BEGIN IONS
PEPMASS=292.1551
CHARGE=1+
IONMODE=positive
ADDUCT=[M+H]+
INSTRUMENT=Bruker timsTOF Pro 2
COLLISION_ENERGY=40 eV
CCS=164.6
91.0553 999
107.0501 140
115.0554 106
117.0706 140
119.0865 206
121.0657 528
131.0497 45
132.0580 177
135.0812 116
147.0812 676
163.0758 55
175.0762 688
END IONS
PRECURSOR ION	C16H22NO4+
FRAGMENTS	175.0762 C11H11O2+; 147.0812 C10H11O+; 91.0553 C7H7+
DIAGNOSTIC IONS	91.0553 = benzyl/tropylium
FORMULA	C16H21NO4
GROUPS	carboxylic acid, amide, methoxy, benzene ring
NAME	3-(cyclobutylformamido)-2-[(2-methoxyphenyl)methyl]propanoic acid
SMILES	COc1ccccc1CC(CNC(=O)C1CCC1)C(=O)O
